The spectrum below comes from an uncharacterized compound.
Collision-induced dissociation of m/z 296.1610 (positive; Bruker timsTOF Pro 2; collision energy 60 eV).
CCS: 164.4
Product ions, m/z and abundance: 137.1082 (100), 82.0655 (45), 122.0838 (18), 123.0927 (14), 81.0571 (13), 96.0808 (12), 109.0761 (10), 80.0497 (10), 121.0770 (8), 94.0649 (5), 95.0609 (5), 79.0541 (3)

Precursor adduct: [M+H]+. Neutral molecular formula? C14H21N3O4. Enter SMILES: Cc1nn(C)c(C)c1C(C)C(=O)N1CCOC(C(=O)O)C1.
